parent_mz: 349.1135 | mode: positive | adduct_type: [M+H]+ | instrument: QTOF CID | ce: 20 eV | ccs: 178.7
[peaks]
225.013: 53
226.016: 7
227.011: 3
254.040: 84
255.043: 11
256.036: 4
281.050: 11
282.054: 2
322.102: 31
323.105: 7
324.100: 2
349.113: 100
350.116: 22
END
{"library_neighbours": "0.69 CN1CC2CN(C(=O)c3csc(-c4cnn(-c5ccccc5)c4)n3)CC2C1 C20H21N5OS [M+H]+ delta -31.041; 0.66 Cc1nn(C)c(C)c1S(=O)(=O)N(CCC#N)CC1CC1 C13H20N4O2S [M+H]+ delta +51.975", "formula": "C16H17FN4O2S", "fragments": "322.102 C15H17FN3O2S+, 281.050 C11H10FN4O2S+, 254.040 C10H9FN3O2S+, 225.013 C9H6FN2O2S+", "neutral_losses": "CHN (hydrogen cyanide) to 322.102", "smiles": "N#CCN(C1CCCC1)S(=O)(=O)c1cnn(-c2ccccc2F)c1"}
